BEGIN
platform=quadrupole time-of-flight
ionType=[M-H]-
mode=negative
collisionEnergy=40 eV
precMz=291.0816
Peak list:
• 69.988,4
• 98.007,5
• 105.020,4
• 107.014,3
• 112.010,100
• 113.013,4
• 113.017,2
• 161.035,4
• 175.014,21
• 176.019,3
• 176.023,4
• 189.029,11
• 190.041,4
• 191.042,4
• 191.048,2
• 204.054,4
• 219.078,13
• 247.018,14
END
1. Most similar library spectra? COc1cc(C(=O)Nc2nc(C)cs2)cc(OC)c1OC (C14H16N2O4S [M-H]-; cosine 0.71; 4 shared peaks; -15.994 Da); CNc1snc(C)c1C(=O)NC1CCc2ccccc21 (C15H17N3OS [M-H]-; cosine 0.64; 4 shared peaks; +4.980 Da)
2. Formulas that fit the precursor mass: C14H16N2O3S (+2.4 ppm), C9H17ClN6OS (+5.4 ppm), C11H20N2O3S2 (-9.1 ppm); 46 CHNOPSFCl formulas within 10 ppm
3. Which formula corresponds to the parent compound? C14H16N2O3S
4. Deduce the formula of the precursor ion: C14H15N2O3S-
5. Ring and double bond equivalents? 8
6. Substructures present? amide, methoxy, benzene ring, thiazole
7. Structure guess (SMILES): CCOc1cc(C(=O)Nc2nc(C)cs2)ccc1OC
8. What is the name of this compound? 3-ethoxy-4-methoxy-N-(4-methyl-1,3-thiazol-2-yl)benzamide
